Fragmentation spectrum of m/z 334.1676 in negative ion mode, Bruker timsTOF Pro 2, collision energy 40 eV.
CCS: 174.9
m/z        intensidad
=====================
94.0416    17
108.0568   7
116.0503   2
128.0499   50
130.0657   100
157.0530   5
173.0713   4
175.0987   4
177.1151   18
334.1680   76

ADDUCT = [M-H]-
CANDIDATE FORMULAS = C19H21N5O (+0.8 ppm), C15H26FNO6 (+1.4 ppm), C14H21F4N5 (+4.7 ppm), C11H25F4N5S (-5.4 ppm); 28 CHNOPSFCl formulas within 10 ppm
FORMULA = C19H21N5O
PRECURSOR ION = C19H20N5O-
GROUPS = amide, benzene ring, indole, piperidine, pyrimidine
NAME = 2-(1H-indol-3-yl)-N-[1-(pyrimidin-2-yl)piperidin-3-yl]acetamide
SMILES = O=C(Cc1c[nH]c2ccccc12)NC1CCCN(c2ncccn2)C1
